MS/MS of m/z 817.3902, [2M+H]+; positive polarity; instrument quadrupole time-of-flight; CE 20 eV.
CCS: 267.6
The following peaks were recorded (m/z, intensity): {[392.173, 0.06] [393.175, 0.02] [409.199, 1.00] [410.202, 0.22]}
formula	C21H24N6O3
smiles	CCNC(=O)c1cccc(NC(=O)CCc2c(C)nc3c(C(N)=O)cnn3c2C)c1
